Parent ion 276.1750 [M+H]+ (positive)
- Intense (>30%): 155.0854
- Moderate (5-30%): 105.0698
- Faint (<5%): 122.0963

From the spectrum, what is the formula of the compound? C20H21N. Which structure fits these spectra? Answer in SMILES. CC(NC(C)c1cccc2ccccc12)c1ccccc1. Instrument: Orbitrap ID-X. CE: NCE 15.
